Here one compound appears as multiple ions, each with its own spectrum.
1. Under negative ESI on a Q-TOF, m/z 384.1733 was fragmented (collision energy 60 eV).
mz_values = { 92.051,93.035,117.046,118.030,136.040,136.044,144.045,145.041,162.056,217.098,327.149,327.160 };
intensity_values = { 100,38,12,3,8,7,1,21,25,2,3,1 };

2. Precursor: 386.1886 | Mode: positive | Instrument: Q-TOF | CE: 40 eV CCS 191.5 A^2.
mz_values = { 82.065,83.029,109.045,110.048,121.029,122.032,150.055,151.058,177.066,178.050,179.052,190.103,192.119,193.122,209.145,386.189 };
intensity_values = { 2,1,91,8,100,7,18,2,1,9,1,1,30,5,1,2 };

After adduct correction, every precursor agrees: 385.1806 from 384.1733 as [M-H]-; 385.1813 from 386.1886 as [M+H]+.
Question: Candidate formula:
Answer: C21H24FN3O3
Question: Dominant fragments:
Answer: from the [M+H]+ precursor, 192.119 C12H15FN+, 178.050 C9H8NO3+, 150.055 C8H8NO2+, 121.029 C7H5O2+, 109.045 C7H6F+
Question: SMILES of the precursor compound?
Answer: NC(=O)COc1ccccc1C(=O)NC1CCN(Cc2ccc(F)cc2)CC1
Question: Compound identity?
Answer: 2-(carbamoylmethoxy)-N-{1-[(4-fluorophenyl)methyl]piperidin-4-yl}benzamide
